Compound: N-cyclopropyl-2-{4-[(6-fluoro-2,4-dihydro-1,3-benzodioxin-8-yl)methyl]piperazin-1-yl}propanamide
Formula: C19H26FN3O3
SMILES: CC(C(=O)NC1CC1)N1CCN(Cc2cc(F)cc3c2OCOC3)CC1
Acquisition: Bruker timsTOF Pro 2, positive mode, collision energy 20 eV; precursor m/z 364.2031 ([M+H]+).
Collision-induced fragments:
364.2036 | 100% "C19H27FN3O3+"
334.1931 | 83% "C18H25FN3O2+"
279.1515 | 12% "C15H20FN2O2+"
249.1408 | 9% "C14H18FN2O+"
